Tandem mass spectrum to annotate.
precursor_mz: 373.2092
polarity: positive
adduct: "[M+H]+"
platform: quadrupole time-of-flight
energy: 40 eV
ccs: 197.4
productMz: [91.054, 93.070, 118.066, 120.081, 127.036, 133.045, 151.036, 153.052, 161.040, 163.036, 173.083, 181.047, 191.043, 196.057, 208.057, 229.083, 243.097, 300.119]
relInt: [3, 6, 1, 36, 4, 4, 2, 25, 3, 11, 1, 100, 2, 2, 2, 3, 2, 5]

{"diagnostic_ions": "91.054 = benzyl/tropylium", "formula": "C22H26F2N2O", "rdbe": "10", "smiles": "CC(C)N(C)Cc1ccc(CNC(=O)C2CC2c2ccc(F)cc2F)cc1"}
